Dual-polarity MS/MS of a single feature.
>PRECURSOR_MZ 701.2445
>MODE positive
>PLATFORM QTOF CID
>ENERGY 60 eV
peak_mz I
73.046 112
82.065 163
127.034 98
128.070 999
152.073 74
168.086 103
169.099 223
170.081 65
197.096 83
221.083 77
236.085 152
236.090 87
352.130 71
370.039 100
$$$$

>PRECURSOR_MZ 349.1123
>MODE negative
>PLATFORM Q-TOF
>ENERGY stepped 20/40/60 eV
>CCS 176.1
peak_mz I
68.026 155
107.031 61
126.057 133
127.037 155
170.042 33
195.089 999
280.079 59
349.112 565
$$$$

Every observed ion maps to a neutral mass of 350.1186 from 701.2445 as [2M+H]+, 350.1196 from 349.1123 as [M-H]-.
1. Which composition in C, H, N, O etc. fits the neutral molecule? C16H16F2N4O3
2. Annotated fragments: from the [2M+H]+ precursor, 170.081 C8H12NO3+; 128.070 C6H10NO2+; 82.065 C5H8N+
3. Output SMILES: O=C(Cc1cc(F)ccc1F)NC1CC(C(=O)O)CC1n1ccnn1
